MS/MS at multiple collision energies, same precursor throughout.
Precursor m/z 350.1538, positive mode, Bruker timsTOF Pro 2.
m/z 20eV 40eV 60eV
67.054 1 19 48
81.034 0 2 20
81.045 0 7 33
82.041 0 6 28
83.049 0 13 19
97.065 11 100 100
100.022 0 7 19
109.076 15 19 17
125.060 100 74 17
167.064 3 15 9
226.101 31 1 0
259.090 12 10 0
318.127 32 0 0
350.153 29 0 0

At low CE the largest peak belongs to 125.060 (C7H9O2+); by high CE, 97.065 (C6H9O+) is largest.
What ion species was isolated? [M+H]+
Which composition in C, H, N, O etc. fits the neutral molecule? C17H23N3O3S
Annotated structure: c1(C2(NC(C)=O)CCN(Cc3ccc(COC)o3)C2)nc(C)cs1
